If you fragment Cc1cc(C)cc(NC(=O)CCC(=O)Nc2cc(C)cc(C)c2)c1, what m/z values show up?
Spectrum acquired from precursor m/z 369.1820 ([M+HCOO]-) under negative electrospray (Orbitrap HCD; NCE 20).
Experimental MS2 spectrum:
MAJOR: [202.0863 [C12H12NO2-]]
MODERATE: [323.1754 [C20H23N2O2-]	120.0812 [C8H10N-]]
